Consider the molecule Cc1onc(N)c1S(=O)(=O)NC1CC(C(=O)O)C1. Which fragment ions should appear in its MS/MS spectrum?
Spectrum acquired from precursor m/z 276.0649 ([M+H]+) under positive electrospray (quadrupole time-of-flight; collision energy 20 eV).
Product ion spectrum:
+++ [>30%]: [161.002, 178.029, 241.028, 276.065]
++ [5-30%]: [81.033, 98.061, 99.044, 190.028, 258.054]
+ [<5%]: [71.050, 116.071, 135.056, 157.077, 230.061]
